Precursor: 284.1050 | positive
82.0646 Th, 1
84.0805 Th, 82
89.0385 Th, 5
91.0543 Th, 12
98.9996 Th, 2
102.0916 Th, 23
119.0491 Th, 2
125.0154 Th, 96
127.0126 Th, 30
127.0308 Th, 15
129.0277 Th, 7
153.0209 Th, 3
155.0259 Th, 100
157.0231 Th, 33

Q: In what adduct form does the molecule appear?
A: [M+H]+
Q: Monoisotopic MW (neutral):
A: 283.0975
Q: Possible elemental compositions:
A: C14H18ClNO3 (+0.7 ppm), C7H18ClN7OS (-1.7 ppm), C9H19Cl2N5O (+3.7 ppm), C7H15ClFN7O2 (+6.2 ppm), C7H14F5N3O3 (+7.7 ppm); 28 CHNOPSFCl formulas within 10 ppm
Q: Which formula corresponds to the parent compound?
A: C14H18ClNO3
Q: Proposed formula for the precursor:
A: C14H19ClNO3+
Q: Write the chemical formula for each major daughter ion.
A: 155.0259 C8H8ClO+, 127.0308 C7H8Cl+, 125.0154 C7H6Cl+, 102.0916 C5H12NO+, 84.0805 C5H10N+
Q: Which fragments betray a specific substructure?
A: 125.0154 = chlorobenzyl; 91.0543 = benzyl/tropylium; 84.0805 = tetrahydropyridinium (piperidine type)
Q: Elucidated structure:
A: COc1ccc(Cl)cc1CC(=O)N1CCCC(O)C1
Q: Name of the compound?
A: 2-(5-chloro-2-methoxyphenyl)-1-(3-hydroxypiperidin-1-yl)ethan-1-one
Q: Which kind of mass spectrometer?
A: Bruker timsTOF Pro 2
Q: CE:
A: 40 eV
Q: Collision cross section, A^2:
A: 162.3
